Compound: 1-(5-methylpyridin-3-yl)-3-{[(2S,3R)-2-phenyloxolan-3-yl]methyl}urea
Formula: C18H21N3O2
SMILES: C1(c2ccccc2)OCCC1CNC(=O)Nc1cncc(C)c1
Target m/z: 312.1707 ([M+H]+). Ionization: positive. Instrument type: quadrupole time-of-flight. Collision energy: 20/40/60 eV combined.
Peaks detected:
strong (>30%): 135.056 [C7H7N2O+]
medium (5-30%): 109.077 [C6H9N2+] 164.083 [C8H10N3O+] 312.171 [C18H22N3O2+]
weak (<5%): 92.050 [C6H6N+] 107.061 [C6H7N2+] 152.082 [C7H10N3O+]
Ion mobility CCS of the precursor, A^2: 176.0
